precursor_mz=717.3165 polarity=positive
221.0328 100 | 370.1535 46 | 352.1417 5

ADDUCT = [2M+Na]+
FORMULA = C21H21N3O2
PRECURSOR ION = C42H42N6NaO4+
FRAGMENTS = 370.1535 C21H21N3NaO2+; 352.1417 C21H19N3NaO+; 221.0328 C11H6N2NaO2+
SMILES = CCCCc1ccc(NC(=O)c2ccc(-c3ccccn3)[nH]c2=O)cc1
INSTRUMENT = Bruker timsTOF Pro 2
COLLISION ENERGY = 60 eV
CCS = 280.9
